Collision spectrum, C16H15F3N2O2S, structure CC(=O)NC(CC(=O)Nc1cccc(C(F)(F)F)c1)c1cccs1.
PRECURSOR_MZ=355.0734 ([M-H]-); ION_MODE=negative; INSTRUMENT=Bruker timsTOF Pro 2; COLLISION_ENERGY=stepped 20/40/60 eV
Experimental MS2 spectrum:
120.025 3 C7H3FN-
160.038 100 C7H5F3N-
202.049 3 C9H7F3NO-
296.037 8 C14H9F3NOS-
313.064 8 C14H12F3N2OS-
355.073 26 C16H14F3N2O2S-
Collision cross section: 178.8
